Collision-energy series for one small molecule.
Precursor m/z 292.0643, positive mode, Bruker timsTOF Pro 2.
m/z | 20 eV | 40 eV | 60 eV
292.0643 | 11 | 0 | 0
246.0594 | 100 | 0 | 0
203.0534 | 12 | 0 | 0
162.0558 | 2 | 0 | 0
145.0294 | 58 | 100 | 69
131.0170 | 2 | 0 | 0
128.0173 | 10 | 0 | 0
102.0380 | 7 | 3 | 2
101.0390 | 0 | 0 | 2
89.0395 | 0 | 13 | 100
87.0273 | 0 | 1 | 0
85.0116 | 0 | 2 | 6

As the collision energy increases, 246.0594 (C13H12NO2S+) gives way to 89.0395 (C7H5+) as the dominant ion.
Question: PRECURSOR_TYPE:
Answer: [M+H]+
Question: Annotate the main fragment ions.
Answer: 246.0594 C13H12NO2S+, 145.0294 C9H5O2+, 89.0395 C7H5+
Question: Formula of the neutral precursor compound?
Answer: C14H13NO4S
Question: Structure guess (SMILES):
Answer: OC(=O)C1(NC(=O)c2cc3ccccc3o2)CCSC1
